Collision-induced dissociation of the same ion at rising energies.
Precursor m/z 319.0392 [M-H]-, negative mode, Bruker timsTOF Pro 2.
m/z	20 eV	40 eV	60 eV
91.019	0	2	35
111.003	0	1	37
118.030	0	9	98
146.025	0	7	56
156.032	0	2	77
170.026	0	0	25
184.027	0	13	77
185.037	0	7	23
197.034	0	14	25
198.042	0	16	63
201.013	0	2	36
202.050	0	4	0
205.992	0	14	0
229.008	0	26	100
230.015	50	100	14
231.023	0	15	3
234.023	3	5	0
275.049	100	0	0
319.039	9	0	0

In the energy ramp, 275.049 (C13H11N2O3S-) starts as the base peak and 229.008 (C11H5N2O2S-) ends as it.
{"fragments": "275.049 C13H11N2O3S-, 231.023 C11H7N2O2S-, 229.008 C11H5N2O2S-, 201.013 C10H5N2OS-, 146.025 C8H4NO2-, 118.030 C7H4NO-, 111.003 C4H3N2S-, 91.019 C6H3O-", "formula": "C14H12N2O5S", "smiles": "N(Cc1nc(C(=O)O)cs1)C(=O)c1cccc2c1OCCO2"}
